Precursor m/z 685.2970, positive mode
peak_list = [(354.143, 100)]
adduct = [2M+Na]+
formula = C17H21N3O4
fragments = 354.143 C17H21N3NaO4+
instrument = Bruker timsTOF Pro 2
collision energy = 40 eV
ccs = 251.0
